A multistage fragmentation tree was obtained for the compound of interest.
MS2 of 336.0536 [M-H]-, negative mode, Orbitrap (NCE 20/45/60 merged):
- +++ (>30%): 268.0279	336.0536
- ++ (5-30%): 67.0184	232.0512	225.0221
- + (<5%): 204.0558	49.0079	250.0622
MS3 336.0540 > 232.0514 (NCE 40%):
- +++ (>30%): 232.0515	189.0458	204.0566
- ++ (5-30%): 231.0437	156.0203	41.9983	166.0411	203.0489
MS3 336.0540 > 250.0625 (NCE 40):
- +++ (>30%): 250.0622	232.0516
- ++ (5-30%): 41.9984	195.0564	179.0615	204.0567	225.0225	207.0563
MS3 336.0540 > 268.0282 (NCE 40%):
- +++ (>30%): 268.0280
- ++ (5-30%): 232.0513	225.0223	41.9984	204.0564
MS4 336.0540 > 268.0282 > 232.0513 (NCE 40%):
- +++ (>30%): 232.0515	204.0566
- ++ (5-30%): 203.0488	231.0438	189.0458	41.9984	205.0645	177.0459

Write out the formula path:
C18H11ClN3O2- -(C4H5ClO)-> C14H6N3O-
C18H11ClN3O2- -(C4H4O)-> C14H7ClN3O- -(ClH)-> C14H6N3O-
{"formula": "C18H12ClN3O2", "smiles": "O=C(Nc1ccc(Cl)c(-c2nc3ccccc3[nH]2)c1)c1ccco1", "name": "N-[3-(1H-benzimidazol-2-yl)-4-chlorophenyl]-2-furamide"}
